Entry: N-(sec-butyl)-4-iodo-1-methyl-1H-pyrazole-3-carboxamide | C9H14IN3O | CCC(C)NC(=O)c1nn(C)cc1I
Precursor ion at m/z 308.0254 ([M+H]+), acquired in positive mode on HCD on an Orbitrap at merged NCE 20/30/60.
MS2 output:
BEGIN PEAKS
308.0256  27 = C9H15IN3O+
251.9628  32 = C5H7IN3O+
234.9363  100 = C5H4IN2O+
108.0312  11 = C5H4N2O+
80.0363  11 = C4H4N2+
53.0256  2 = C3H3N+
END PEAKS
